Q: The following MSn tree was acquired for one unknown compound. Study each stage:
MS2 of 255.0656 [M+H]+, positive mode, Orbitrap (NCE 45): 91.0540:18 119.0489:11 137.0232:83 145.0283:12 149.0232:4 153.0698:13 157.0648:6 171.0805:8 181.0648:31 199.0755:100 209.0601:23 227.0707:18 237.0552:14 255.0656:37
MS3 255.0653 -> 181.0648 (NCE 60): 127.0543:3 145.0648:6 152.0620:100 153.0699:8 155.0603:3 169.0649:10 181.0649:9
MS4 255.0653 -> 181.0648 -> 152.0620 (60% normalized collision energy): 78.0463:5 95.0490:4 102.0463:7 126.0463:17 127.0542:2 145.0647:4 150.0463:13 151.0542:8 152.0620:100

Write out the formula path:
C15H11O4+ -(C2H2O3)-> C13H9O+ -(CHO)-> C12H8+
{"formula": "C15H10O4", "class": "Aurone flavonoids", "smiles": "O=C1C(=Cc2ccc(O)cc2)Oc2cc(O)ccc21", "name": "Hispidol", "main_family": "Fabaceae"}
